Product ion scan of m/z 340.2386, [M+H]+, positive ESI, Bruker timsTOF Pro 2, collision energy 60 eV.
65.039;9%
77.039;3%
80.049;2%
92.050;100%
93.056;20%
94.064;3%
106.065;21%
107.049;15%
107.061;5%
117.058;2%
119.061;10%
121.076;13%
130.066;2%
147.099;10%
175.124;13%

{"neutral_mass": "339.2311", "formula": "C21H29N3O", "precursor_ion": "C21H30N3O+", "fragments": "175.124 C11H15N2+; 121.076 C7H9N2+; 107.049 C7H7O+; 106.065 C7H8N+; 92.050 C6H6N+", "smiles": "CC(CCc1ccc(O)cc1)NC1CCN(Cc2ccncc2)CC1"}
